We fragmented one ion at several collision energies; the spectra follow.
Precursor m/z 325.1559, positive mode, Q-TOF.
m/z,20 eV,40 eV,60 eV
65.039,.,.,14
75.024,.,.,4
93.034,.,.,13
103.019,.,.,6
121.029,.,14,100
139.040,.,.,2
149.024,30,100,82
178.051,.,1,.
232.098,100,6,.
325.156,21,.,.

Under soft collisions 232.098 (C13H14NO3+) leads; under hard collisions 121.029 (C7H5O2+) leads.
{"adduct": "[M+H]+", "formula": "C19H20N2O3", "smiles": "O=C(O)c1cccc(C(=O)N2CCCC(Nc3ccccc3)C2)c1"}
